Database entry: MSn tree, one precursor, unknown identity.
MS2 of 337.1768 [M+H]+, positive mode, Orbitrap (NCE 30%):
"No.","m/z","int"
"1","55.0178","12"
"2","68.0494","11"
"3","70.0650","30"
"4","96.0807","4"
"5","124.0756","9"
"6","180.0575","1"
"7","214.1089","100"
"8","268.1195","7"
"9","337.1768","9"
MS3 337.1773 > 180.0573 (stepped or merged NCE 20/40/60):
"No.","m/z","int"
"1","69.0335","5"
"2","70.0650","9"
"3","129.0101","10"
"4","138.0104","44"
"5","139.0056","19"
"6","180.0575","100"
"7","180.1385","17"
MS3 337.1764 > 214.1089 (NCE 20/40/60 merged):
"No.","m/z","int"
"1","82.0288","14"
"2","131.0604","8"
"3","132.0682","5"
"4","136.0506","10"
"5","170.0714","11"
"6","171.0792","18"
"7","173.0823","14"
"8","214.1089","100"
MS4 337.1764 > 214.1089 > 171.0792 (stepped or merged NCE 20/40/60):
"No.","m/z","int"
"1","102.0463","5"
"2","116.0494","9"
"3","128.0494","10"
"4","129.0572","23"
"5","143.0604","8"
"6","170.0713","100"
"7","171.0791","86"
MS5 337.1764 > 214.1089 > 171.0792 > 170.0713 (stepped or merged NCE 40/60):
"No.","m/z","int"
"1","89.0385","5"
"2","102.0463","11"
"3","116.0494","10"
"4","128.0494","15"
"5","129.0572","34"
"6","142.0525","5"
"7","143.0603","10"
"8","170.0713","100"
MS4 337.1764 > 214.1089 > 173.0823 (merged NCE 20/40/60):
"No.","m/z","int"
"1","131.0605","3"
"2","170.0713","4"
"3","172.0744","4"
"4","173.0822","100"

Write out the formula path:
C18H21N6O+ -(C7H9NO)-> C11H12N5+ -(CH3N2)-> C10H9N3+ -(H)-> C10H8N3+
C18H21N6O+ -(C7H9NO)-> C11H12N5+ -(C2H3N)-> C9H9N4+
Q: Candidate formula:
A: C18H20N6O
Q: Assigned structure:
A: Cc1cc(C)n(-c2ccc(-c3noc(C4CC45CCNC5)n3)cn2)n1
